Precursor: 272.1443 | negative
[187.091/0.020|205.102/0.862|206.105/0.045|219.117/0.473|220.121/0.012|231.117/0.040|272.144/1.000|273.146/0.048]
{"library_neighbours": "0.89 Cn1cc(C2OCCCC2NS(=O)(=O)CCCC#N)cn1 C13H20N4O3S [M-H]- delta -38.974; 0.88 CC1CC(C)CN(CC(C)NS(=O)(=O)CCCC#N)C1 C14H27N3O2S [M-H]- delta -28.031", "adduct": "[M-H]-", "candidate_formulas": "C12H20F5N (-0.1 ppm), C12H23N3O2S (+1.8 ppm), C17H20FNO (-4.8 ppm), C9H22ClF2N5 (-5.9 ppm), C12H20FN3O3 (+9.9 ppm); 12 CHNOPSFCl formulas within 10 ppm", "formula": "C12H23N3O2S", "name": "3-cyano-N-[1-(piperidin-1-yl)propan-2-yl]propane-1-sulfonamide", "smiles": "CC(CN1CCCCC1)NS(=O)(=O)CCCC#N", "instrument": "Bruker timsTOF Pro 2", "collision_energy": "20 eV", "ccs": "166.6"}
